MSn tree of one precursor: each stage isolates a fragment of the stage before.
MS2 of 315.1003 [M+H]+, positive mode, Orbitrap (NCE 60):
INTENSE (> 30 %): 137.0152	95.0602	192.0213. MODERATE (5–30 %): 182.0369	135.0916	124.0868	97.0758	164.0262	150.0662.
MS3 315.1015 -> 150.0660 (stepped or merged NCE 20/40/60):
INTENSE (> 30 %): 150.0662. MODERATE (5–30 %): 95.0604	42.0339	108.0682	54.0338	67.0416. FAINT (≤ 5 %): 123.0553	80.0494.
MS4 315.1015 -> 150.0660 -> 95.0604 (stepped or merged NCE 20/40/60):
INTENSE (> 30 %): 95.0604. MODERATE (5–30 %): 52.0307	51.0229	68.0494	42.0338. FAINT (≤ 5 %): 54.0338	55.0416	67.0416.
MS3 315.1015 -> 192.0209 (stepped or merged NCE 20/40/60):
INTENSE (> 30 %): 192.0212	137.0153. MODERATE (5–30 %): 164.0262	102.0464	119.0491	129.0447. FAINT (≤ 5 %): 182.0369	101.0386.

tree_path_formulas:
C16H16ClN4O+ -(C9H8ClN)-> C7H8N3O+ -(C2HNO)-> C5H7N2+
C16H16ClN4O+ -(C6H9N3)-> C10H7ClNO+
1. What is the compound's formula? C16H15ClN4O
2. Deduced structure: Cc1cc(Cl)cc2cc(C(=O)N3Cc4cnn(C)c4C3)[nH]c12
